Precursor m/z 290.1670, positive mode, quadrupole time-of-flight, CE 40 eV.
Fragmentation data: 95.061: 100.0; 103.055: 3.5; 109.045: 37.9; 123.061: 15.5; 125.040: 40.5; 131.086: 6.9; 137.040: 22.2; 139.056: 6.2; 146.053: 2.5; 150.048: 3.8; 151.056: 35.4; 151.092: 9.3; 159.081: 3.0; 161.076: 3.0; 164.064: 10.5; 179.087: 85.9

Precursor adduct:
[M+H]+
Monoisotopic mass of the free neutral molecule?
289.1590
Assigned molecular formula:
C16H20FN3O
Which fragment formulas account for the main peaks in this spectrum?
179.087 C11H12FO+, 125.040 C7H6FO+, 95.061 C5H7N2+
Identify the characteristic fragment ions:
109.045 = fluorobenzyl
SMILES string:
Cn1cnc(CNC2CC(C)(C)Oc3ccc(F)cc32)c1
